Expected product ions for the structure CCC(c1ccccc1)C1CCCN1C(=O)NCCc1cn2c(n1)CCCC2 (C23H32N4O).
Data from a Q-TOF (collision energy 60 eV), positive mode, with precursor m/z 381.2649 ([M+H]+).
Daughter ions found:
M/Z	Abundance
91.0542	23
107.0604	14
131.0861	10
136.0998	35
149.1080	100
192.1139	88
CCS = 195.0
